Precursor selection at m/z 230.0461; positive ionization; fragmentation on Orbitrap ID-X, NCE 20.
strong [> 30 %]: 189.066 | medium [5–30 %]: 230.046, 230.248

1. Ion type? [M+Na]+
2. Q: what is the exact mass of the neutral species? 207.0565
3. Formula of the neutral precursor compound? C7H13NO4S
